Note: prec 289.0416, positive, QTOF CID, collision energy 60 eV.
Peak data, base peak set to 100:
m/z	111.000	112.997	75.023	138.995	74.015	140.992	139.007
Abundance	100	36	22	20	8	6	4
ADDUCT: [M+H]+
FORMULA: C11H13ClN2O3S
SMILES: NS(=O)(=O)C1CCN(C(=O)c2ccc(Cl)cc2)C1
